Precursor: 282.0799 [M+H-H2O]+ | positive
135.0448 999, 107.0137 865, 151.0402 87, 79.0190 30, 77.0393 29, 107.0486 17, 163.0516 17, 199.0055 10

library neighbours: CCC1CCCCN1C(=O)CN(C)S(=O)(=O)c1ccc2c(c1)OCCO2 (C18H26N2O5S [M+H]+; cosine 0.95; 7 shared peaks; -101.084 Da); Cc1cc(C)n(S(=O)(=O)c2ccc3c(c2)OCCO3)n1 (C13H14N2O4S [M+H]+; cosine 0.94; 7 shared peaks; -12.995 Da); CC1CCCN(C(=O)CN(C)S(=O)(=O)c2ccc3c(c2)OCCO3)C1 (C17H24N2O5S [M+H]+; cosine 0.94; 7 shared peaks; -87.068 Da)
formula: C13H17NO5S
fragments: 135.0448 C8H7O2+, 107.0137 C6H3O2+
groups: alcohol; sulfonamide; benzene ring
name: N-[(1-hydroxycyclobutyl)methyl]-2,3-dihydro-1,4-benzodioxine-6-sulfonamide
smiles: O=S(=O)(NCC1(O)CCC1)c1ccc2c(c1)OCCO2
instrument: Bruker timsTOF Pro 2
collision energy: 40 eV
ccs: 158.3
